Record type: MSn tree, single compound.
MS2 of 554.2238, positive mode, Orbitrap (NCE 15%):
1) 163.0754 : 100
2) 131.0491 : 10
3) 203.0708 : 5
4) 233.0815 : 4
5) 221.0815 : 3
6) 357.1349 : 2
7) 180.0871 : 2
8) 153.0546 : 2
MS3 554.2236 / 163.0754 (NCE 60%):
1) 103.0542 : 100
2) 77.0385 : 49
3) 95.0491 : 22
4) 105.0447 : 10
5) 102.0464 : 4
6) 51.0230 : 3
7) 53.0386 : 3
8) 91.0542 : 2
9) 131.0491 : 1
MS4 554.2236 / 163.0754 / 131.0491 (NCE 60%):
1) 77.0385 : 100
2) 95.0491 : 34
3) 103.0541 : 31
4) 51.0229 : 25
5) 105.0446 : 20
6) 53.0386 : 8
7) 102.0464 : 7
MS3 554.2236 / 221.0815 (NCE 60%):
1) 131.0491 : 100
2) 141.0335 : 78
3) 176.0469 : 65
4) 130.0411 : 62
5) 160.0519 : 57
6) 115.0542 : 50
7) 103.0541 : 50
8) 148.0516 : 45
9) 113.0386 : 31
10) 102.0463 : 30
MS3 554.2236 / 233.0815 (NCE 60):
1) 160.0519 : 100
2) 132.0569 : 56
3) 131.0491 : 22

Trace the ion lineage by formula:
C26H36NO12+, minus C16H25NO10 gives C10H11O2+, minus CH4O gives C9H7O+
C26H36NO12+, minus C14H23NO8 gives C12H13O4+
C26H36NO12+, minus C13H23NO8 gives C13H13O4+
Which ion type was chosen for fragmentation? [M+NH4]+. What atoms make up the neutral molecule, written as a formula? C26H32O12. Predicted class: Lignans, neolignans and related compounds / Lignan glycosides. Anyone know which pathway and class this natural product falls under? Shikimates and Phenylpropanoids; Lignans; Furofuranoid lignans. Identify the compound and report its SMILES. COc1cc(C2OCC3C(c4ccc(OC5OC(CO)C(O)C(O)C5O)c(OC)c4)OCC23O)ccc1O. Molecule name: 8-Hydroxypinoresinol 4'-glucoside. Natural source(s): Valeriana prionophylla, Eucommia ulmoides.
